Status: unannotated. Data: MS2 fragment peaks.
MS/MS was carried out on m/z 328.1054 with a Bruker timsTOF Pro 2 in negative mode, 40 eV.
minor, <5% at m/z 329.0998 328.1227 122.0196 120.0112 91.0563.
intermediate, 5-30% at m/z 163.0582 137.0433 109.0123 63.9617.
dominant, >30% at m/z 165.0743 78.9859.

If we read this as [M-H]-, the neutral should be 328.1054 + 1.0073 = 329.1127 Da.
52 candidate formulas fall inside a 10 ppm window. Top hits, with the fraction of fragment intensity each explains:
C10H18F3N5O2S -2.0 ppm, 99%
C15H23NO3S2 +2.3 ppm, 99%
C9H24N5O2PS2 +5.4 ppm, 99%
C8H20FN7O2S2 +6.9 ppm, 99%
Candidate C15H23NO3S2 preferred (+2.3 ppm, RDBE 5); candidates such as C10H18F3N5O2S achieve the same coverage only with more heteroatom kinds.
Top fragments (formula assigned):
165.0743 C10H13S-, loss of C5H9NO3S
163.0582 C10H11S-, loss of C5H11NO3S
137.0433 C8H9S-, loss of C7H13NO3S
109.0123 C6H5S-, loss of C9H17NO3S
78.9859 CH3O2S-, loss of C14H19NOS
Matched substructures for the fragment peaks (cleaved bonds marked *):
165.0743 *C1(c2cccs2)CCCCC1
163.0582 *C1(c2cccs2)CCCCC1
78.9859 *S(C)(=O)=O
On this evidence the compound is N-(3-methanesulfonylpropyl)-1-(thiophen-2-yl)cyclohexane-1-carboxamide (C15H23NO3S2), SMILES CS(=O)(=O)CCCNC(=O)C1(c2cccs2)CCCCC1.
